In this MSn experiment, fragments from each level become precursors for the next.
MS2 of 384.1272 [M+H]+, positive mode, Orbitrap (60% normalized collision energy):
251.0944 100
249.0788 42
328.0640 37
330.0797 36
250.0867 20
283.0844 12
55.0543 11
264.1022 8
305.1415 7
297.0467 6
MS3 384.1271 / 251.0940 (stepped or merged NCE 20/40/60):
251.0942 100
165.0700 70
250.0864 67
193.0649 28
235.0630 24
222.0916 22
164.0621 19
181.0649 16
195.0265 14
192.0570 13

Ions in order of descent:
C21H22NO4S+, minus C5H9O2S gives C16H13NO2+
Q: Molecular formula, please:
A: C21H21NO4S
Q: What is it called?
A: Trotabresib
Q: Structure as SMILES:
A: Cn1cc(-c2cc(S(C)(=O)=O)ccc2OCC2CC2)c2ccccc2c1=O
